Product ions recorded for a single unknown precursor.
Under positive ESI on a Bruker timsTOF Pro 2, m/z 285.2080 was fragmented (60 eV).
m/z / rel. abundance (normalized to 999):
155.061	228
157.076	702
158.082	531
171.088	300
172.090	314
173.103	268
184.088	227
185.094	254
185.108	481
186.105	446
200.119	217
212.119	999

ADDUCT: [M+H]+
FORMULA: C17H24N4
SMILES: CC1CN(c2ncnc3ccc(C(C)C)cc23)CC(C)N1
NAME: 4-[(3R,5S)-3,5-dimethylpiperazin-1-yl]-6-(propan-2-yl)quinazoline
